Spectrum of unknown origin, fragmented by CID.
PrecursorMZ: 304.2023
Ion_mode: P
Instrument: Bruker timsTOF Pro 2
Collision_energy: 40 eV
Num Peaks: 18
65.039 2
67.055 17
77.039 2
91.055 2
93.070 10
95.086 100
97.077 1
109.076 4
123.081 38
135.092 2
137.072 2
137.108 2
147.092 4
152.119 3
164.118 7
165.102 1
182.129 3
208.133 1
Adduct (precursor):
[M+H]+
Formula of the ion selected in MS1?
C17H26N3O2+
Propose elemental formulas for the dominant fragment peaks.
164.118 C9H14N3+, 123.081 C8H11O+, 95.086 C7H11+, 93.070 C7H9+, 67.055 C5H7+
Elemental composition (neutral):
C17H25N3O2
Does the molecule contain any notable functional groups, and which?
amide, pyrazole
Proposed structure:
Cc1c(C2OCCC2NC(=O)C2=CCCCCC2)cnn1C
